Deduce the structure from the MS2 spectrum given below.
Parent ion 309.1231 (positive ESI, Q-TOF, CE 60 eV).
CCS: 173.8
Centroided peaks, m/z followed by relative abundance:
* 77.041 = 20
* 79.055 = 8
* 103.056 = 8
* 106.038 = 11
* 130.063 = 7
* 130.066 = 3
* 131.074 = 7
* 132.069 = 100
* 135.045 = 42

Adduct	[M+H]+
Formula	C18H16N2O3
Smiles	Cc1cc2cc[nH]c2cc1NC(=O)Cc1ccc2c(c1)OCO2
